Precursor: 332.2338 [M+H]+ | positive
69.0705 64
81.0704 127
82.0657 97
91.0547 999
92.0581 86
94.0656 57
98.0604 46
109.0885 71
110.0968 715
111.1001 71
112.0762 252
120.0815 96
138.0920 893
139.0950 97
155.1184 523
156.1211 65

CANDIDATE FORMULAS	C12H29N9S (-0.4 ppm), C19H29N3O2 (+1.6 ppm), C14H29F4N3O (+5.6 ppm), C16H33N3O2S (-8.5 ppm); 13 CHNOPSFCl formulas within 10 ppm
FORMULA	C19H29N3O2
FRAGMENTS	155.1184 C8H15N2O+; 138.0920 C8H12NO+; 112.0762 C6H10NO+; 110.0968 C7H12N+; 91.0547 C7H7+
SMILES	c1(C(CCC)NC(=O)C(C)N2CCC(C(N)=O)CC2)ccccc1
INSTRUMENT	Bruker timsTOF Pro 2
COLLISION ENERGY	60 eV
CCS	188.9
